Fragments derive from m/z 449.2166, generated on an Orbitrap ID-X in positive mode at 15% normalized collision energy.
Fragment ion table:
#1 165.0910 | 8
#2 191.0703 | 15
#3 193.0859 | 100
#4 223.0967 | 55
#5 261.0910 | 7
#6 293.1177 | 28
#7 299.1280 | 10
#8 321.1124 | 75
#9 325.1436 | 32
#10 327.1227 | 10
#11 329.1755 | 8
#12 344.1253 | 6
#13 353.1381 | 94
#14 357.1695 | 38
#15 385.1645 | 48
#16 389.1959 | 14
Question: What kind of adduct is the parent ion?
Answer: [M+H]+
Question: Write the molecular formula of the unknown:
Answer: C24H32O8
Question: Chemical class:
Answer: Organooxygen compounds
Question: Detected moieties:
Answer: ketone, methoxy
Question: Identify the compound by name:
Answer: Isoasatone A
Question: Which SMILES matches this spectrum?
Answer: C=CCC12C=C(OC)C(=O)C(OC)(OC)C1C1C(C=CC)=CC2(OC)C(=O)C1(OC)OC
Question: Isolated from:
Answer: Asarum splendens, Asarum fauriei and 1 more
